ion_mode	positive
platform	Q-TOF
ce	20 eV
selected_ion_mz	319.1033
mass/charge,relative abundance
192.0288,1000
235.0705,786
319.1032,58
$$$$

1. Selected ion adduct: [M+H]+
2. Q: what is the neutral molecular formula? C15H15FN4OS
3. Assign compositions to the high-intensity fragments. 235.0705 C12H12FN2S+; 192.0288 C10H7FNS+
4. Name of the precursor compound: {[2-(2-fluorophenyl)-1,3-thiazol-4-yl]methyl}(methyl)[(5-methyl-1,2,4-oxadiazol-3-yl)methyl]amine
5. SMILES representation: Cc1nc(CN(C)Cc2csc(-c3ccccc3F)n2)no1
